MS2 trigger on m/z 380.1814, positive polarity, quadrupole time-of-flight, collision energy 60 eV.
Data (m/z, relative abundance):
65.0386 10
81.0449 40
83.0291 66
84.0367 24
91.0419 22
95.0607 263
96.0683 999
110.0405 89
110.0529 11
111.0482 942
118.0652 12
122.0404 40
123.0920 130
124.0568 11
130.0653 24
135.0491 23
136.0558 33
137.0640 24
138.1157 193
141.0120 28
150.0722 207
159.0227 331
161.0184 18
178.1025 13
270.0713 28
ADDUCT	[M+H]+
FORMULA	C19H26FN3O2S
SMILES	Fc1ccccc1N(C1CCCC1)S(=O)(=O)c1c(C)nn(C(C)C)c1C
NAME	N-cyclopentyl-N-(2-fluorophenyl)-3,5-dimethyl-1-(propan-2-yl)-1H-pyrazole-4-sulfonamide
